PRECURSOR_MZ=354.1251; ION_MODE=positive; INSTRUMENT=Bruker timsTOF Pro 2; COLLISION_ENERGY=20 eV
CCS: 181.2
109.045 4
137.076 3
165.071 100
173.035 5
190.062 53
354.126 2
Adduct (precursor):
[M+H]+
Which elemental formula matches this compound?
C19H16FN3O3
Give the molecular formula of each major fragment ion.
190.062 C9H8N3O2+; 165.071 C10H10FO+; 109.045 C7H6F+
Groups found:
amide, benzene ring, aryl fluoride
Structural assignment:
O=C(NC1CCCOc2ccc(F)cc21)c1n[nH]c(=O)c2ccccc12
